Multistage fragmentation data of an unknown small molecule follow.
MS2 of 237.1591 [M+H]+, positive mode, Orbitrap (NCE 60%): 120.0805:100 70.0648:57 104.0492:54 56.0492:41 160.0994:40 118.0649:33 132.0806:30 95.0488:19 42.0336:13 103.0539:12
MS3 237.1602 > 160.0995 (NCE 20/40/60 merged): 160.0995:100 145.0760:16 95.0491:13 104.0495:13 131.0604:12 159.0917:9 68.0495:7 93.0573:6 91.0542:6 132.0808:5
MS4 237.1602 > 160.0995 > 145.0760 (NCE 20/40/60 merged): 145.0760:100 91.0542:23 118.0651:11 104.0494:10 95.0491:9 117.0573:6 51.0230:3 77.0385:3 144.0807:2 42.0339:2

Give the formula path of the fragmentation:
C13H21N2O2+ -(C3H9O2)-> C10H12N2+ -(CH3)-> C9H9N2+
Formula: C13H20N2O2
Class: Piperazines
Smiles: C(O)C(O)CN1CCN(c2ccccc2)CC1
